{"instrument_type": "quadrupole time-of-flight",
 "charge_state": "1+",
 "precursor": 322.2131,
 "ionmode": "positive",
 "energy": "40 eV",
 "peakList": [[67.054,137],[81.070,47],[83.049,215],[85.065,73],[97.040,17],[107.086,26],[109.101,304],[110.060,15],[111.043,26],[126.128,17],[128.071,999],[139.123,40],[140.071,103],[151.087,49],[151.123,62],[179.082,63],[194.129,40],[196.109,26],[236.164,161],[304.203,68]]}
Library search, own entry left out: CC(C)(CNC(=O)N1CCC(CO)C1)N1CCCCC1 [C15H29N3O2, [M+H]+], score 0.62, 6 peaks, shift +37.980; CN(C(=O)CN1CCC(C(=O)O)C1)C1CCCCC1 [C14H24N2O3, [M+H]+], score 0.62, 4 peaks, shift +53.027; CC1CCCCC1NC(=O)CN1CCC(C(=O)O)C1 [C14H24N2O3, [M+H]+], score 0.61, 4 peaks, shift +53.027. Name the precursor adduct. [M+H]+. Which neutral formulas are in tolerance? C17H27N3O3 (+1.8 ppm), C16H32ClNO3 (-3.9 ppm), C15H24FN7 (-5.9 ppm), C17H30ClF2N (+7.3 ppm); 15 CHNOPSFCl formulas within 10 ppm. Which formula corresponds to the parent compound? C17H27N3O3. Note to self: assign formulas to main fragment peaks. 128.071 C6H10NO2+, 109.101 C8H13+, 83.049 C5H7O+. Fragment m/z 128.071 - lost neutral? C11H18N2O. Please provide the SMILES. O=C(NCC1(O)CCCCCC1)C1OCCC1Cn1ccnc1.
